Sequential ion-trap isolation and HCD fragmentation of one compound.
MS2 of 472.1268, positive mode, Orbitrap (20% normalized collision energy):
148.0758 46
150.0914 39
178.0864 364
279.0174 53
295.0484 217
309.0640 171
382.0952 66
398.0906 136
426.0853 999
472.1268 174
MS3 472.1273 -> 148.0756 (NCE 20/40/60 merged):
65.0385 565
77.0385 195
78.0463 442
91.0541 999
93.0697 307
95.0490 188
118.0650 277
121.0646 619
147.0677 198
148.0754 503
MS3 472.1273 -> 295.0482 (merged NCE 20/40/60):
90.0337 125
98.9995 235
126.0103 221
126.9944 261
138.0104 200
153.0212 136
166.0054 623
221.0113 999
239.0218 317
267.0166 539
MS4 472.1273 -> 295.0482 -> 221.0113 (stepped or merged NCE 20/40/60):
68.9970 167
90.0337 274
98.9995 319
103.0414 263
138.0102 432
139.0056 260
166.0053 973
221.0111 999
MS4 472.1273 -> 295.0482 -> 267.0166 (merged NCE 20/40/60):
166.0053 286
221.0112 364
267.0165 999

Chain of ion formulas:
C23H23ClN3O6+ -(C14H13ClN2O5)-> C9H10NO+
C23H23ClN3O6+ -(C10H11NO2)-> C13H12ClN2O4+ -(C3H6O2)-> C10H6ClN2O2+
C23H23ClN3O6+ -(C10H11NO2)-> C13H12ClN2O4+ -(C2H4)-> C11H8ClN2O4+
Q: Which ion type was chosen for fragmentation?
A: [M+H]+
Q: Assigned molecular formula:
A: C23H22ClN3O6
Q: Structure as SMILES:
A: CCOC(=O)c1nn(-c2ccccc2Cl)c(=O)cc1OCC(=O)Nc1cc(C)ccc1OC
